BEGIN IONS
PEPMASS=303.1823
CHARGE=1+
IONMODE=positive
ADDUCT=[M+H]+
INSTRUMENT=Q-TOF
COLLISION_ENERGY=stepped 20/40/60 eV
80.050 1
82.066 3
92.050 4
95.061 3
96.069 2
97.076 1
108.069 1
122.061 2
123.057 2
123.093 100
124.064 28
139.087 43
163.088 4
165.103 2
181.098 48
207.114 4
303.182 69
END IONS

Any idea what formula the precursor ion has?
C16H23N4O2+
Write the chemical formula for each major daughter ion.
207.114 C11H15N2O2+; 181.098 C9H13N2O2+; 139.087 C7H11N2O+; 124.064 C6H8N2O+; 123.093 C7H11N2+
Elemental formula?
C16H22N4O2
Annotated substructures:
amide, methoxy, pyridine, pyrazole
Top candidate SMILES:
COc1ccc(C)nc1NC(=O)CC(C)c1c(C)n[nH]c1C
